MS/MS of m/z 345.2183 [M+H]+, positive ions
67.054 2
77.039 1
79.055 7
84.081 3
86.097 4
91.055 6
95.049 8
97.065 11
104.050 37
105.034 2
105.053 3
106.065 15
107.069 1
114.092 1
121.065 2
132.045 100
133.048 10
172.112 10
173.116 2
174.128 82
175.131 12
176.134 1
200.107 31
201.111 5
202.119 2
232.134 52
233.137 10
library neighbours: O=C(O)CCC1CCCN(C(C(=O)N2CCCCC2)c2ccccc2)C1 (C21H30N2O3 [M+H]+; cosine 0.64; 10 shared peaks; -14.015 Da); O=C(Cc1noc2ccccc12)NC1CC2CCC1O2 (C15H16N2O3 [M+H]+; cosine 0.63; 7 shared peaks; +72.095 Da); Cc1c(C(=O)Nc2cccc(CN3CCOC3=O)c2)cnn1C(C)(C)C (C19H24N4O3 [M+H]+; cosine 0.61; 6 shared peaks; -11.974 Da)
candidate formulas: C18H33O4P (-1.8 ppm), C11H30FN6O3P (+2.7 ppm), C20H28N2O3 (+3.0 ppm), C13H25FN8O2 (+7.5 ppm); 26 CHNOPSFCl formulas within 10 ppm
formula: C20H28N2O3
smiles: COC(=O)C1CCCC1NC(C(=O)N1CCCCC1)c1ccccc1
name: methyl 2-{[2-oxo-1-phenyl-2-(piperidin-1-yl)ethyl]amino}cyclopentane-1-carboxylate
instrument: Bruker timsTOF Pro 2
collision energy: 40 eV
ccs: 183.5
